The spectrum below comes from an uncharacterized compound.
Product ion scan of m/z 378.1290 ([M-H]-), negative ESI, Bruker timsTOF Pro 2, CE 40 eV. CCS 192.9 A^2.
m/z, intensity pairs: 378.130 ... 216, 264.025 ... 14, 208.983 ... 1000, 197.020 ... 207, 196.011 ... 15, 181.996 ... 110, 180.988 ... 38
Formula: C18H22FN3O3S. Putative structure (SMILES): COc1cc(F)cc2sc(NC(=O)C3COCCN3C3CCCC3)nc12.
